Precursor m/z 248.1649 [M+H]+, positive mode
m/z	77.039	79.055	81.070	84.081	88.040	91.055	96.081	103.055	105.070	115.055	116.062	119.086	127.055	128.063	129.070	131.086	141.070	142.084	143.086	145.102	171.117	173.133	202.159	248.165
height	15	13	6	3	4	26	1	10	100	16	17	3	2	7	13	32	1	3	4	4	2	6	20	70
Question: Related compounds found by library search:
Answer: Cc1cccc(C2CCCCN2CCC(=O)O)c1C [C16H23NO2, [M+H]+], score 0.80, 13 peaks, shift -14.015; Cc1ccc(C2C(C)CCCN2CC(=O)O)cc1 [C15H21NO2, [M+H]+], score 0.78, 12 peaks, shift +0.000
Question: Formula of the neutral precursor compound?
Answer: C15H21NO2
Question: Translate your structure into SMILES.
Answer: Cc1cccc(C2CCCCCN2CC(=O)O)c1
Question: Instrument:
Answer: Bruker timsTOF Pro 2
Question: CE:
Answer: stepped 20/40/60 eV
Question: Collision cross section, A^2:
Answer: 158.2
